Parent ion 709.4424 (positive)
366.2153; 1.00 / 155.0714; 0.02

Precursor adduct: [2M+Na]+. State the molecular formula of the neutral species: C20H29N3O2. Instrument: Bruker timsTOF Pro 2. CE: 20 eV. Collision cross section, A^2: 254.1.
